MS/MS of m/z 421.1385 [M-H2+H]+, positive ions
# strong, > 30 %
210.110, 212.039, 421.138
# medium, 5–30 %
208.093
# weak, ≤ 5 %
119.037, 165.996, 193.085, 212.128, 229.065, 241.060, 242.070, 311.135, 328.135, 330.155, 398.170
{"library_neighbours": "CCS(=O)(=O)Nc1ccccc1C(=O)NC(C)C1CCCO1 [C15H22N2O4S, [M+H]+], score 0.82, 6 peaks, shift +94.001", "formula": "C21H24F2N2O3S", "groups": "amide; aniline nitrogen; sulfonamide; benzene ring; piperidine; aryl fluoride", "smiles": "CCS(=O)(=O)Nc1ccccc1C(=O)N1CCC(Cc2ccc(F)c(F)c2)CC1", "instrument": "Bruker timsTOF Pro 2", "collision_energy": "20 eV", "ccs": "188.0"}
